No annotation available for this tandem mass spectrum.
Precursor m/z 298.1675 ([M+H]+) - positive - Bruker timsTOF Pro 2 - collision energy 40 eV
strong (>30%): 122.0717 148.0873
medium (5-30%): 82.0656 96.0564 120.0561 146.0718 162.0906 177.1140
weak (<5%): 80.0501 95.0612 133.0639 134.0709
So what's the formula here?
C16H19N5O
Structure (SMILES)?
c1ccccc1NC(=O)CN1CCN(c2ncccn2)CC1
What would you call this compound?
N-phenyl-2-[4-(pyrimidin-2-yl)piperazin-1-yl]acetamide
